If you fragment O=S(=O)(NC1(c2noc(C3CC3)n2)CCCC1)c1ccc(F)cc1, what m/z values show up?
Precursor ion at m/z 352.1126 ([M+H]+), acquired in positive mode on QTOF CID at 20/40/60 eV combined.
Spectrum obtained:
**+++ (> 30 %)** 109.0771; 177.1031; 242.0656 [C11H13FNO2S+]
**++ (5–30 %)** 95.0304 [C6H4F+]; 158.9918 [C6H4FO2S+]
**+ (≤ 5 %)** 75.0241; 123.0363; 352.1135 [C16H19FN3O3S+]
